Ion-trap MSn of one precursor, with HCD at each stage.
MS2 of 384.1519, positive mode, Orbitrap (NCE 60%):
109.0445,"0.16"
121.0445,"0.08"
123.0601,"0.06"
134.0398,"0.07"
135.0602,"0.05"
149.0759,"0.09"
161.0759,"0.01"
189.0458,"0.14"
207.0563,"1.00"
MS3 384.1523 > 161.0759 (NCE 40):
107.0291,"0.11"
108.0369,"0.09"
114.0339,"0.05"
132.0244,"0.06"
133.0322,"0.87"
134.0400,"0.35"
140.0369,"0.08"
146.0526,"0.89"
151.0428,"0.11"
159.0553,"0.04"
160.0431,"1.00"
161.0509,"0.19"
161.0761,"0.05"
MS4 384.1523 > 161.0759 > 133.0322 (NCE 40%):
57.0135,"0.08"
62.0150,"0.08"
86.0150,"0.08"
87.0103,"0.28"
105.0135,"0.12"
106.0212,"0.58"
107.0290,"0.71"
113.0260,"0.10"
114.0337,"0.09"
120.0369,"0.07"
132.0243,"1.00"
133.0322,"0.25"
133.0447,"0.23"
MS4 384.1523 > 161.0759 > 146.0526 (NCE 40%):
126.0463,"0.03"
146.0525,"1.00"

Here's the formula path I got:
C21H20F2N3O2+ -(C10H10FN3O2)-> C11H10F+ -(CH3)-> C10H7F+
- Note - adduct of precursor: [M+H]+
- Molecular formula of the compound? C21H19F2N3O2
- Proposed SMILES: O=C(NC1(c2ccc(F)cc2)CCOCC1)c1ccn(-c2ccccc2F)n1
